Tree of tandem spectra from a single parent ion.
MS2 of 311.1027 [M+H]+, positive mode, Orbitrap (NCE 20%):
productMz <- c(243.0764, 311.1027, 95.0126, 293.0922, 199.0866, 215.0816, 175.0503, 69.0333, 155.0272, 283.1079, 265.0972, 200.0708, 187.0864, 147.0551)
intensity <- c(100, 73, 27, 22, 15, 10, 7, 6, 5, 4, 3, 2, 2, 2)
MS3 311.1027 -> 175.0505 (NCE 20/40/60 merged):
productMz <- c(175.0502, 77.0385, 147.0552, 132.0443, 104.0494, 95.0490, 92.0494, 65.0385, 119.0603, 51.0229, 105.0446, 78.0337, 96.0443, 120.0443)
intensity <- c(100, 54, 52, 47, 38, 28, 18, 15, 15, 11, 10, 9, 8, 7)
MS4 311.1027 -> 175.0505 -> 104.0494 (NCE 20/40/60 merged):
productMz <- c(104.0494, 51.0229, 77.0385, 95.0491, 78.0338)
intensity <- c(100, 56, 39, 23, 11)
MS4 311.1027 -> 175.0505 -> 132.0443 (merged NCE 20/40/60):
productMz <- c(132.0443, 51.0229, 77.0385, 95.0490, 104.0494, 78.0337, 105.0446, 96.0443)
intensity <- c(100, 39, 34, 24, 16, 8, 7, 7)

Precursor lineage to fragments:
C17H15N2O4+ -(C8H8O2)-> C9H7N2O2+ -(C2HNO2)-> C7H6N+
C17H15N2O4+ -(C8H8O2)-> C9H7N2O2+ -(CHNO)-> C8H6NO+
- Provide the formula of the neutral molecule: C17H14N2O4
- Compound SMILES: Cc1ccc(NC(=O)c2ccco2)cc1NC(=O)c1ccco1
